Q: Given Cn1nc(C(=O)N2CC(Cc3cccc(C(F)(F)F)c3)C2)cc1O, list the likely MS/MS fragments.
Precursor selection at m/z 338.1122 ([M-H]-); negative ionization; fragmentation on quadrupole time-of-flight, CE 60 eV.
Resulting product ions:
• 65.998,8% = C3NO-
• 97.041,12% = C4H5N2O-
• 109.040,22% = C5H5N2O-
• 125.039,100% = C10H5-
• 159.043,40% = C8H6F3-
• 164.051,9%
• 183.041,10%
• 249.041,8%
CCS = 188.3
